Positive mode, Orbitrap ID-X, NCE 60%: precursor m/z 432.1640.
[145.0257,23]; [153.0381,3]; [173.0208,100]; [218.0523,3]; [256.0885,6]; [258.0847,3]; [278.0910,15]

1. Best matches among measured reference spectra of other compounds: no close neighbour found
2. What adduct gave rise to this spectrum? [M+H]+
3. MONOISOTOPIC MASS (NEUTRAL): 431.1569
4. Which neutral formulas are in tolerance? C21H20F3N5O2 (-0.4 ppm), C12H23F2N7O8 (-2.1 ppm), C10H23ClF5N9O2 (-3.7 ppm), C15H31ClN3O7P (-4.8 ppm); 82 CHNOPSFCl formulas within 5 ppm
5. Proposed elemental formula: C21H20F3N5O2
6. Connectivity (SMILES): CC(C)c1cc(=O)nc(-n2nc(C3CC3)cc2NC(=O)c2ccccc2C(F)(F)F)[nH]1
